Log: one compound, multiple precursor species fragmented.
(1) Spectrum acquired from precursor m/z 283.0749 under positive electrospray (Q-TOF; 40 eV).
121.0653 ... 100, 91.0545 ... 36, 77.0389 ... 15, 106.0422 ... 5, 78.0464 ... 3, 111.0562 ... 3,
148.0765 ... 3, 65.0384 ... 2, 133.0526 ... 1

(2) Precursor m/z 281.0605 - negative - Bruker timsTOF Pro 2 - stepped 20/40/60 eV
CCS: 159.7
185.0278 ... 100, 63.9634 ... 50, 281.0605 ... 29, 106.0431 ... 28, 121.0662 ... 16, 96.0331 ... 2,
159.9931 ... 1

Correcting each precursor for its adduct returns 282.0676 from 283.0749 as [M+H]+, 282.0678 from 281.0605 as [M-H]-.
1. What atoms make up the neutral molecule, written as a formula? C12H14N2O4S
2. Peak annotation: from the [M+H]+ precursor, 121.0653 C8H9O+; 106.0422 C7H6O+; 91.0545 C7H7+; 78.0464 C6H6+; 77.0389 C6H5+
3. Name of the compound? 1-(3-methoxyphenyl)-N-(5-methyl-1,2-oxazol-3-yl)methanesulfonamide
4. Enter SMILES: COc1cccc(CS(=O)(=O)Nc2cc(C)on2)c1
